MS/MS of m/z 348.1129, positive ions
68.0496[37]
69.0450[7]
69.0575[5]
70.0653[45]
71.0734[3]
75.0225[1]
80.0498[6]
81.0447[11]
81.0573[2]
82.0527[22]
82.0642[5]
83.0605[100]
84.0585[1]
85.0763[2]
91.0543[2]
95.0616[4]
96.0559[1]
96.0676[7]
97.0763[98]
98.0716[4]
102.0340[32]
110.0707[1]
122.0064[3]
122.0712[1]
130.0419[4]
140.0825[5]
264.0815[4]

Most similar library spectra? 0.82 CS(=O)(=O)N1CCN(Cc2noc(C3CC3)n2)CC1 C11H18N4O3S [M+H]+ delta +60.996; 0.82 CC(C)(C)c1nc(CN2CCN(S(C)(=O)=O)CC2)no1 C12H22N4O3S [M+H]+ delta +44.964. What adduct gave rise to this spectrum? [M+H]+. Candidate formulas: C14H25Cl2F2NS (+1.0 ppm), C15H17N5O3S (+1.2 ppm), C9H20Cl2FN7O2 (+4.8 ppm), C12H19Cl2N7O (+8.1 ppm), C18H19FNO3P (-8.7 ppm); 82 CHNOPSFCl formulas within 10 ppm. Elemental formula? C15H17N5O3S. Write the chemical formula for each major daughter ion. 102.0340 C7H4N+, 97.0763 C5H9N2+, 96.0676 C5H8N2+, 83.0605 C4H7N2+, 82.0527 C4H6N2+, 81.0447 C4H5N2+, 70.0653 C4H8N+, 68.0496 C4H6N+. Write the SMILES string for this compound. Cc1nc(CN2CCN(S(=O)(=O)c3ccc(C#N)cc3)CC2)no1. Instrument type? Bruker timsTOF Pro 2. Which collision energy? 60 eV. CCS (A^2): 185.0.
